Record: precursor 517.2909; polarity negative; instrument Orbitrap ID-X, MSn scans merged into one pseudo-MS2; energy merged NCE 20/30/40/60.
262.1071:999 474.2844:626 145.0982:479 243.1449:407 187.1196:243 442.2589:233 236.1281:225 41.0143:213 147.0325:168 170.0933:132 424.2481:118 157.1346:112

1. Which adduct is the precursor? [M-H]-
2. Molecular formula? C28H42N2O7
3. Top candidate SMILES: COC1CCC=C(C)C(=O)Nc2cc(O)cc(c2)CC(C)CC(OC)C(O)C(C)C=C(C)C1OC(N)=O
4. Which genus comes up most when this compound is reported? Streptomyces
